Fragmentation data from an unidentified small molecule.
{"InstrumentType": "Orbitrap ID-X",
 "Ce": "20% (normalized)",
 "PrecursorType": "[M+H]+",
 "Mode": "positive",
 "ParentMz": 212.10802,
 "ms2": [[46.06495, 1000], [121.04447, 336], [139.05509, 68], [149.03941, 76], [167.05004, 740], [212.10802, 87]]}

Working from [M+H]+: M = 212.10802 - 1.0073 = 211.1007 Da.
Note: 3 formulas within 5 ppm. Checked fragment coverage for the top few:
C11H14FNO2 -0.5 ppm, 97%
C6H15ClFN5 +3.5 ppm, 52%
C14H13NO +4.9 ppm, 45%
A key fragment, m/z 121.04447, matches C8H6F+ derived from C11H14FNO2 and has no counterpart in C6H15ClFN5.
Most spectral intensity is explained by C11H14FNO2; it sits at -0.5 ppm with RDBE 5.
Fragment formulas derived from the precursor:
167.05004 C9H8FO2+, loss of dimethylamine or ethylamine (C2H7N)
149.03941 C9H6FO+, loss of C2H9NO
139.05509 C8H8FO+, loss of C3H7NO
121.04447 C8H6F+, loss of C3H9NO2
46.06495 C2H8N+, loss of C9H7FO2
Substructures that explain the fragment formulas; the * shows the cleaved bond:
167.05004 *C(C)(C(=O)O)c1ccc(F)cc1
149.03941 *C(=O)C(*)(C)c1ccc(F)cc1
121.04447 *C(*)(C)c1ccc(F)cc1
Structure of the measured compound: 2-(dimethylamino)-2-(4-fluorophenyl)propanoic acid, C11H14FNO2, CN(C)C(C)(C(=O)O)c1ccc(F)cc1.
